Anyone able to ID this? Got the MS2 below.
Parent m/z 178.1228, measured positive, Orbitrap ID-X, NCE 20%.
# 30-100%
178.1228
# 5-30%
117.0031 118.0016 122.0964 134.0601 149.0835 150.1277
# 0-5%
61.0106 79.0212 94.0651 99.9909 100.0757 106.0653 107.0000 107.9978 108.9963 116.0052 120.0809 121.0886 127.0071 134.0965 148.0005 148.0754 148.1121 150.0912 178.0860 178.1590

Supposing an [M+H]+ ion, M works out to 178.1228 - 1.0073 = 177.1155 Da.
One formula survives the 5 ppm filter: C11H15NO, +0.9 ppm off, RDBE 5.
The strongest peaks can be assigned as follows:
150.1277 C10H16N+, loss of carbon monoxide (CO)
150.0912 C9H12NO+, loss of ethylene (C2H4)
149.0835 C9H11NO+, loss of C2H5
134.0601 C8H8NO+, loss of C3H8
122.0964 C8H12N+, loss of C3H4O
Product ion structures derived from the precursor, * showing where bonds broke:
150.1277 *c1ccc(N(CC)CC)cc1
Which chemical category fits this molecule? Benzenoids > Benzene and substituted derivatives > Benzoyl derivatives
The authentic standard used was 4-(Diethylamino)benzaldehyde, C11H15NO, SMILES CCN(CC)c1ccc(C=O)cc1.
